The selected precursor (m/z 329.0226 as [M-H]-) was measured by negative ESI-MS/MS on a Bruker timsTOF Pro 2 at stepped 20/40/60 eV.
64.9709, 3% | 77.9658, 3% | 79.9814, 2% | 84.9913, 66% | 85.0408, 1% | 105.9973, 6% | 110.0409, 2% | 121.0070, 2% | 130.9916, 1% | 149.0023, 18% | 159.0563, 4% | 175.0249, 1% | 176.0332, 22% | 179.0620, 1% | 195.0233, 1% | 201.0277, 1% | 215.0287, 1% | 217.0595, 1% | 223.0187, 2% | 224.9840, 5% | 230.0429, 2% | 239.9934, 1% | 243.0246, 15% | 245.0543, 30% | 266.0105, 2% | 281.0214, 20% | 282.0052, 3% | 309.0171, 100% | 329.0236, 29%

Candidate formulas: C10H10F4N2O4S (+0.4 ppm), C14H16FO2PS2 (-4.4 ppm), C8H16Cl2F3N2O2P (+6.1 ppm), C13H12ClF5S (+9.2 ppm); 117 CHNOPSFCl formulas within 10 ppm. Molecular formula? C10H10F4N2O4S. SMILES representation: CC(NS(=O)(=O)c1c(F)cccc1OC(F)(F)F)C(N)=O.
